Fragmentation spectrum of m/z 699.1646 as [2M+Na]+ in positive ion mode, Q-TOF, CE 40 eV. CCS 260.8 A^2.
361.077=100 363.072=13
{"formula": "C14H18N4O2S2"}
